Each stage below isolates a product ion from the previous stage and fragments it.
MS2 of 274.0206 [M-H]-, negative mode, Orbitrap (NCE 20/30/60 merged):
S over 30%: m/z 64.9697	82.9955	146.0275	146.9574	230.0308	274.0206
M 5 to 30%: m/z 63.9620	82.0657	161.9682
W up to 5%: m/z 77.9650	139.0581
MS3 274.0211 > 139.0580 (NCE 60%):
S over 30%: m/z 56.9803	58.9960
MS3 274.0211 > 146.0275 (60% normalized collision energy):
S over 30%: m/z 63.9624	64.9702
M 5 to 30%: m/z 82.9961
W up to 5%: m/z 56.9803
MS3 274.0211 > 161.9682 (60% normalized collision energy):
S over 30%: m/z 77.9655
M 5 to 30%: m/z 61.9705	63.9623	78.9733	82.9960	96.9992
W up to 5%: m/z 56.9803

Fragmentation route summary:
C10H12NO4S2- -(C5H4O2S)-> C5H8NO2S-
C10H12NO4S2- -(C6H8O2)-> C4H4NO2S2-
Write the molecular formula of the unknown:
C10H13NO4S2
Output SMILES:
O=C(O)C1CCN(S(=O)(=O)c2ccsc2)CC1
